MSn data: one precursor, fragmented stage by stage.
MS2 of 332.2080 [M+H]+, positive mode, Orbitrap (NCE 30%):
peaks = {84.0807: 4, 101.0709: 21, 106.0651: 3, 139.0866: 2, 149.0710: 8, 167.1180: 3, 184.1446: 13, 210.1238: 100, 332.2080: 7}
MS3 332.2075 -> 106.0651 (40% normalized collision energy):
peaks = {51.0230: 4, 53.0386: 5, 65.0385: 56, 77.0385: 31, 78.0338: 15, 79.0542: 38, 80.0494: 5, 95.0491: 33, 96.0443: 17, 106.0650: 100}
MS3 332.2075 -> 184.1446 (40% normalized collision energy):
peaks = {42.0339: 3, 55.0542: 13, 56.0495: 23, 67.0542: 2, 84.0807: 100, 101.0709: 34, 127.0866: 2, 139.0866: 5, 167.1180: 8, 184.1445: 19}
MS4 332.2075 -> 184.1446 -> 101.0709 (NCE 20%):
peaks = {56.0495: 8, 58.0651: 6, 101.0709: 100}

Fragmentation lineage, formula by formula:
C17H26N5O2+ -(C10H18N4O2)-> C7H8N+
C17H26N5O2+ -(C8H8N2O)-> C9H18N3O+ -(C5H9N)-> C4H9N2O+
1. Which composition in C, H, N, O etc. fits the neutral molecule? C17H25N5O2
2. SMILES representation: Cc1ncccc1CNC(=O)N1CCC(N2CCCNC2=O)CC1
